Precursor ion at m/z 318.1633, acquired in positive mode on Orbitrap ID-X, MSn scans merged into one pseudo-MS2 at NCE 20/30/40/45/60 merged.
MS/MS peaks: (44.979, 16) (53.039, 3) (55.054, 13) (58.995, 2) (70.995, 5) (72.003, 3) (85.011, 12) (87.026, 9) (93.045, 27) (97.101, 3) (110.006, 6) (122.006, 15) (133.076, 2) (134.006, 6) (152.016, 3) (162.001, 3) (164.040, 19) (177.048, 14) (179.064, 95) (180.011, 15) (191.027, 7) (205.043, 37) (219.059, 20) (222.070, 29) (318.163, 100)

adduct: [M+H]+
neutral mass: 317.1562
fragments: 222.070 C10H12N3OS+, 219.059 C11H11N2OS+, 205.043 C10H9N2OS+, 179.064 C9H11N2S+, 177.048 C9H9N2S+, 164.040 C8H8N2S+, 122.006 C6H4NS+, 55.054 C4H7+
formula: C17H23N3OS
rdbe: 8
groups: amide, thiazole
smiles: CCc1nc(-n2cccc2)sc1C(=O)NC1CCC(C)CC1
name: 4-ETHYL-N-(4-METHYLCYCLOHEXYL)-2-(1H-PYRROL-1-YL)-1,3-THIAZOLE-5-CARBOXAMIDE
